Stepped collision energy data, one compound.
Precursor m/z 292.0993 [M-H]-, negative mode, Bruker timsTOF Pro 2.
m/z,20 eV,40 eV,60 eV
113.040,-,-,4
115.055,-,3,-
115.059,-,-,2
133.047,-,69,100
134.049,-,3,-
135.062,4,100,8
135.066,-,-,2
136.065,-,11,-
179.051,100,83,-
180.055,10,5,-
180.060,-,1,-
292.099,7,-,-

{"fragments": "135.062 C9H8F-; 133.047 C9H6F-", "formula": "C15H16FNO4", "smiles": "O=C(O)C1COCCN1C(=O)C1CC1c1ccc(F)cc1"}
